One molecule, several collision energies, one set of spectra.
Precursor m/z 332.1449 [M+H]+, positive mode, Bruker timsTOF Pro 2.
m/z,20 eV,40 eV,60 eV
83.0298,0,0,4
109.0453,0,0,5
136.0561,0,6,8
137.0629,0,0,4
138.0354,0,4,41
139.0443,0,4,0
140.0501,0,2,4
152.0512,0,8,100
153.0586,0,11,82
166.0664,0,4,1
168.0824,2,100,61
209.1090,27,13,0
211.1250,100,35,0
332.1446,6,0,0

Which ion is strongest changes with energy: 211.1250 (C11H16FN2O+) at the low end, 152.0512 (C8H7FNO+) at the high end.
Annotate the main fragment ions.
211.1250 C11H16FN2O+, 209.1090 C11H14FN2O+, 168.0824 C9H11FNO+, 152.0512 C8H7FNO+, 138.0354 C7H5FNO+
Identify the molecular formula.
C14H22FN3O3S
Output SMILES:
CCCNS(=O)(=O)N1CCN(c2ccc(F)cc2OC)CC1
